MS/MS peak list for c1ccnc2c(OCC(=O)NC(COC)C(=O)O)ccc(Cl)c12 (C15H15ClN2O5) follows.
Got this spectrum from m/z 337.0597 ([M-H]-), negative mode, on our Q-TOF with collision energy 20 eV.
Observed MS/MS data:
• 156.045;2
• 158.045;7
• 178.006;100
• 192.022;15
• 203.038;7
• 261.043;10
• 337.060;7
